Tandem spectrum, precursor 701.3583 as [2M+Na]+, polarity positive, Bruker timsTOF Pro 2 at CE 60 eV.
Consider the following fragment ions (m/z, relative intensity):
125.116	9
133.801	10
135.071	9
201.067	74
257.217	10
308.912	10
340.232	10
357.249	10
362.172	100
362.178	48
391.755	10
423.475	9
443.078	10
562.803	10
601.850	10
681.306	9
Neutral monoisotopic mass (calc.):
339.1834
Deduce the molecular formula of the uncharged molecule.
C21H25NO3
Count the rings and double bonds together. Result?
10
Identify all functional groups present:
amide; phenol; methoxy; benzene ring
Identify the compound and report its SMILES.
COc1cc(CN(C(=O)CC(C)c2ccccc2)C2CC2)ccc1O
So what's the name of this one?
N-cyclopropyl-N-[(4-hydroxy-3-methoxyphenyl)methyl]-3-phenylbutanamide
